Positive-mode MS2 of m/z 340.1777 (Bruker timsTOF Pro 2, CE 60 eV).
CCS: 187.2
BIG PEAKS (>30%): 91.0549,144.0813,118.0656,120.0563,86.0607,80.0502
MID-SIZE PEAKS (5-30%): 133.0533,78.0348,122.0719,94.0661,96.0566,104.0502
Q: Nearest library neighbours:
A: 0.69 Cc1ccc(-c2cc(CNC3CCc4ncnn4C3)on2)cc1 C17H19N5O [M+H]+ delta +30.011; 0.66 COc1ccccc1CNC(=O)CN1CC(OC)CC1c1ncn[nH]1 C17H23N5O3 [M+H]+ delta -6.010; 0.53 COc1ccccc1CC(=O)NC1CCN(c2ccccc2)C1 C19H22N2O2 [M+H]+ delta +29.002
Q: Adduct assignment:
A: [M+H]+
Q: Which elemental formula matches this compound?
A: C18H21N5O2
Q: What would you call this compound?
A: 5-[(2S,4R)-4-methoxy-1-{[3-(4-methylphenyl)-1,2-oxazol-5-yl]methyl}pyrrolidin-2-yl]-1H-1,2,4-triazole
Q: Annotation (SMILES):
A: COC1CC(c2ncn[nH]2)N(Cc2cc(-c3ccc(C)cc3)no2)C1
